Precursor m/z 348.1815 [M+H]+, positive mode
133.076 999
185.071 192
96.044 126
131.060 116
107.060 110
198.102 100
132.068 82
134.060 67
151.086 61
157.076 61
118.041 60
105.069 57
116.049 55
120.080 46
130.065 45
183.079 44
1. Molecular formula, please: C20H21N5O
2. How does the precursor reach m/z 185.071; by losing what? C9H13N3
3. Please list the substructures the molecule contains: amide; benzene ring; pyridine; imidazole
4. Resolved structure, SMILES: CN(C(=O)c1ccc(Cn2ccnc2)cc1)C1CN(c2ccccn2)C1
5. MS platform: Orbitrap ID-X
6. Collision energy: NCE 60
